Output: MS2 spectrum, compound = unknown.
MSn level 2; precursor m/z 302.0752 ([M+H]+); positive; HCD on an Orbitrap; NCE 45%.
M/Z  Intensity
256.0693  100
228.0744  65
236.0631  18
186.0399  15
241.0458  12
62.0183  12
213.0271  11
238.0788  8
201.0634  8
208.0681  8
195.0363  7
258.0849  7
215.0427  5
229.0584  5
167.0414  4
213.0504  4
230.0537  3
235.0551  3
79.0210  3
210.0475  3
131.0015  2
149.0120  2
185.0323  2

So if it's [M+H]+, the molecule itself is 302.0752 - 1.0073 = 301.0679 Da.
5 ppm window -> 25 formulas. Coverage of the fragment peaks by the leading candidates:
C13H14F2NO3P 0.0 ppm, 77%
C7H16FN5O3S2 +0.2 ppm, 91%
C8H16ClN3O7 +0.8 ppm, 71%
C12H10F3N3O3 +1.7 ppm, 95%
C10H7N9O3 +2.5 ppm, 77%
Going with C12H10F3N3O3 here - most fragments fit it, +1.7 ppm off, RDBE 8.
Fragment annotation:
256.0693 C11H9F3N3O+, loss of formic acid (or H2O + CO) (CH2O2)
238.0788 C11H10F2N3O+, loss of CHFO2
236.0631 C11H8F2N3O+, loss of CH3FO2
228.0744 C10H9F3N3+, loss of C2H2O3
213.0271 C9H4F3N2O+, loss of C3H7NO2
208.0681 C10H8F2N3+, loss of C2H3FO3
186.0399 C8H5F3N2+, loss of C4H6NO3
Structural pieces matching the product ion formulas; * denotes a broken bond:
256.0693 *C(C)NC(=O)c1ccn2cc(C(F)(F)F)nc2c1
213.0271 *C(=O)c1ccn2cc(C(F)(F)F)nc2c1
186.0399 *c1ccn2cc(C(F)(F)F)nc2c1
Assigned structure CC(NC(=O)c1ccn2cc(C(F)(F)F)nc2c1)C(=O)O; molecular formula C12H10F3N3O3.
